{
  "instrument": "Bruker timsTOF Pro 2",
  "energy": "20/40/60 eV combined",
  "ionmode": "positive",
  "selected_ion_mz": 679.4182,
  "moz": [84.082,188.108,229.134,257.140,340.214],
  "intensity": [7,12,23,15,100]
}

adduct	[2M+H]+
formula	C19H25N5O
diagnostic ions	84.082 = tetrahydropyridinium (piperidine type)
smiles	Cc1c(C(=O)N2CC(C)Cc3ccccc32)nnn1C1CCNCC1
